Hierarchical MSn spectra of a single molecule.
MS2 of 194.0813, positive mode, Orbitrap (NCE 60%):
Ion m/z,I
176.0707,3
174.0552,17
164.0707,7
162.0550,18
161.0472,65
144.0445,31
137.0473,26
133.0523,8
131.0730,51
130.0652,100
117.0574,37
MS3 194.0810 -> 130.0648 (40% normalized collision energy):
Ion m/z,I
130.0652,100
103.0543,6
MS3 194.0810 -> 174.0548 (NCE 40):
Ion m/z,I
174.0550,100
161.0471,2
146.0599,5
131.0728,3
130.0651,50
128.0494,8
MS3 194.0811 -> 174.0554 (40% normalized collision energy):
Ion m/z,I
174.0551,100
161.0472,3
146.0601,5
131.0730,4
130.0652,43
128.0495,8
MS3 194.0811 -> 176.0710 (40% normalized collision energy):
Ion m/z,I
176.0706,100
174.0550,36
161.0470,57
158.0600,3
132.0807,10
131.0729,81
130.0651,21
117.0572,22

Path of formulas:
C10H12NO3+ -(CH4O3)-> C9H8N+
C10H12NO3+ -(H4O)-> C10H8NO2+
C10H12NO3+ -(H4O)-> C10H8NO2+
C10H12NO3+ -(H2O)-> C10H10NO2+
Precursor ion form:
[M+H]+
Predicted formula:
C10H11NO3
What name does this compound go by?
2-(Oxolan-2-yl)pyridine-4-carboxylic acid
Structure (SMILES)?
O=C(O)c1ccnc(C2CCCO2)c1
